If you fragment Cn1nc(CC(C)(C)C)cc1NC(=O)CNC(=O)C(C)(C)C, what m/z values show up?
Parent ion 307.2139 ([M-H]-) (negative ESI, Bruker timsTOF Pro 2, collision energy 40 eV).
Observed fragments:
strong (>30%): 166.1351 151.1118
medium (5-30%): 140.0720 164.1194
weak (<5%): 307.2138 94.0409 109.0639
